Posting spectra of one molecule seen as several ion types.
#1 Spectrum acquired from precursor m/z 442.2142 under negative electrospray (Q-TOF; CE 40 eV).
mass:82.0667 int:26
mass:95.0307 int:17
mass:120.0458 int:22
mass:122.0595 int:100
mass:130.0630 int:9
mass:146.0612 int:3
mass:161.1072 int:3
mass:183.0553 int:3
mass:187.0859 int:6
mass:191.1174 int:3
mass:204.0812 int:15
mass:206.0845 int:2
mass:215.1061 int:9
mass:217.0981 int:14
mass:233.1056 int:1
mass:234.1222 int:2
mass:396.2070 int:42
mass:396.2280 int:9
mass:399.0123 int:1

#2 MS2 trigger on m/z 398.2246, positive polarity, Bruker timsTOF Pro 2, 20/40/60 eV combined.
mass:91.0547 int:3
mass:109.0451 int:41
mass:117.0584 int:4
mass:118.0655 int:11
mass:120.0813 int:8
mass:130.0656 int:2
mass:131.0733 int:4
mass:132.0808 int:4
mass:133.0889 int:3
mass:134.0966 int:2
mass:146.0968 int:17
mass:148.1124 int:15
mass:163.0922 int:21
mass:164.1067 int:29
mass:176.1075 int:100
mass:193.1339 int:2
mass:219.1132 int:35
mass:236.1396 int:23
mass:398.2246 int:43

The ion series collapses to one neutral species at 397.2160 from 442.2142 as [M+HCOO]-; 397.2173 from 398.2246 as [M+H]+.
FORMULA	C23H28FN3O2
FRAGMENTS	from the [M+H]+ precursor, 236.1396 C12H18N3O2+, 219.1132 C12H15N2O2+, 176.1075 C11H14NO+, 164.1067 C10H14NO+, 109.0451 C7H6F+
SMILES	C(NC(=O)NC1(c2ccc(F)cc2)CCCC1)c1ccccc1N1CCOCC1
